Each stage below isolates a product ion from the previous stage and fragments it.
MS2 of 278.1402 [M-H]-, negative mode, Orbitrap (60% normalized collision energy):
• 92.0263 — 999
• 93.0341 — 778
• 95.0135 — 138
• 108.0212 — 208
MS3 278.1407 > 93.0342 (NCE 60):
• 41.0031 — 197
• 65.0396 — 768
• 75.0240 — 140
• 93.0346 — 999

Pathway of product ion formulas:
C15H20NO4- -(C9H15NO3)-> C6H5O-
Q: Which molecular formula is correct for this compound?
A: C15H21NO4
Q: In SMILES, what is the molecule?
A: O=C(O)c1cccc(OCCN2CCOCC2CC)c1
